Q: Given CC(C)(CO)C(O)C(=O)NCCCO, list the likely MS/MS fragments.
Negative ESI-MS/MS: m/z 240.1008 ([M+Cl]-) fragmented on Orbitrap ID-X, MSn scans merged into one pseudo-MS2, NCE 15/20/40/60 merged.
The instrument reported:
m/z 44.0139 (I=9) "CH2NO-" | 55.0186 (I=8) "C3H3O-" | 71.0499 (I=27) "C4H7O-" | 72.0452 (I=17) "C3H6NO-" | 74.0608 (I=12) "C3H8NO-" | 102.0557 (I=37) "C4H8NO2-" | 204.1231 (I=76) "C9H18NO4-" | 240.0998 (I=100).
